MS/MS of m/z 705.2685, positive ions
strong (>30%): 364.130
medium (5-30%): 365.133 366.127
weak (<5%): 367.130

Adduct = [2M+Na]+
Formula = C17H24ClNO4
Instrument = Bruker timsTOF Pro 2
Collision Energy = 40 eV
Ccs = 264.9
